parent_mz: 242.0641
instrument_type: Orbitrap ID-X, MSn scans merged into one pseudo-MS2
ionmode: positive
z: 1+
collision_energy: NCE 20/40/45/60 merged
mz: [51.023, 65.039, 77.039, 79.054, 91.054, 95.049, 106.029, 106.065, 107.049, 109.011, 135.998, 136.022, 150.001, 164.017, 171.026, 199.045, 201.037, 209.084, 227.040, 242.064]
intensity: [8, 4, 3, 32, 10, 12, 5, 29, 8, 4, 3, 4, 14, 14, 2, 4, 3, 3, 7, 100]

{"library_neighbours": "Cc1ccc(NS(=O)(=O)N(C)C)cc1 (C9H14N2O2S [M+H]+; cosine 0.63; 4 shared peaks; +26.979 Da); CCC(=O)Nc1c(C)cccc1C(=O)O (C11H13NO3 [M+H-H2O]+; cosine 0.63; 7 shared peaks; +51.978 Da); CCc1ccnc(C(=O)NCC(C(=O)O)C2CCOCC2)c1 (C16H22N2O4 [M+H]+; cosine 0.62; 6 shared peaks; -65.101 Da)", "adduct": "[M+H]+", "neutral_mass": "241.0561", "formula": "C14H11NOS", "fragments": "227.040 C13H9NOS+; 199.045 C12H9NS+; 150.001 C7H4NOS+; 91.054 C7H7+; 79.054 C6H7+", "diagnostic_ions": "77.039 = phenyl", "smiles": "Cc1ccc(-n2sc3ccccc3c2=O)cc1", "name": "PBIT"}
